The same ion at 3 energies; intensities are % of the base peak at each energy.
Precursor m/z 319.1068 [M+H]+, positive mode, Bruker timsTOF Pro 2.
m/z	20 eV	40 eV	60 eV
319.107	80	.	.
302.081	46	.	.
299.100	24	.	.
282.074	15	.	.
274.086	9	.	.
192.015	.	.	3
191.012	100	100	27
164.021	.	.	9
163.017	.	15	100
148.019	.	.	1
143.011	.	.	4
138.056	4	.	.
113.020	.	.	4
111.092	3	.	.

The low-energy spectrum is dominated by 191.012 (C8H3F4O+), the high-energy spectrum by 163.017 (C7H3F4+).
Question: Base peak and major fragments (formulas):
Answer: 302.081 C14H12F4NO2+; 299.100 C14H14F3N2O2+; 282.074 C14H11F3NO2+; 191.012 C8H3F4O+; 163.017 C7H3F4+
Question: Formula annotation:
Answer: C14H14F4N2O2
Question: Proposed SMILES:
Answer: CC1CN(C(=O)c2ccc(F)cc2C(F)(F)F)CC1C(N)=O
